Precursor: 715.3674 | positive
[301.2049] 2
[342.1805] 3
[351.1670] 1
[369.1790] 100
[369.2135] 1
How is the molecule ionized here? [2M+Na]+. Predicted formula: C19H26N2O4. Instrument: Bruker timsTOF Pro 2. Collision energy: 20/40/60 eV combined. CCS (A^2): 257.2.
